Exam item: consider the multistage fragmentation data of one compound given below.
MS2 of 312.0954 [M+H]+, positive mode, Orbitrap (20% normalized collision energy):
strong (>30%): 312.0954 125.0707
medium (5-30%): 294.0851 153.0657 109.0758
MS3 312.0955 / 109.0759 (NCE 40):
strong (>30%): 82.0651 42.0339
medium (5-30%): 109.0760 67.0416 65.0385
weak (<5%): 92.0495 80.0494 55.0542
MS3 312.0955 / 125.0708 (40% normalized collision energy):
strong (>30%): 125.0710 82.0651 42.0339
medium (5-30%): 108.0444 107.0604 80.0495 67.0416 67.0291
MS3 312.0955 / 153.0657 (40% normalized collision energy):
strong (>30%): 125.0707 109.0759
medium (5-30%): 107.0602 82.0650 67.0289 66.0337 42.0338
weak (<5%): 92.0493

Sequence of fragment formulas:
C14H13F3N3O2+, minus C8H4F3NO2 gives C6H9N2+
Formula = C14H12F3N3O2
Smiles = C(=O)(Nc1ccc(OC(F)(F)F)cc1)c1nc(C)cc(C)n1
